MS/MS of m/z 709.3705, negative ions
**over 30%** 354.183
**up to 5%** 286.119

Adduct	[2M-H]-
Neutral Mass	355.1896
Formula	C20H25N3O3
Groups	amide; phenol; benzene ring; morpholine; pyrazole
Smiles	Cc1cc(C(=O)N2CCOC(c3cccc(O)c3)C2)nn1C(C)C1CC1
Instrument	Bruker timsTOF Pro 2
Collision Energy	40 eV
Ccs	263.8
